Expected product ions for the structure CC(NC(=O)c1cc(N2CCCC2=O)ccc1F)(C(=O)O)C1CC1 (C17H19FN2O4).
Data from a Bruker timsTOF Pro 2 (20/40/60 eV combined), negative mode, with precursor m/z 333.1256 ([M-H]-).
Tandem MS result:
pico 84.045 intens. 2
pico 158.061 intens. 83
pico 178.067 intens. 100
pico 269.128 intens. 6
pico 289.135 intens. 8
pico 333.126 intens. 96
Collision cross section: 184.6
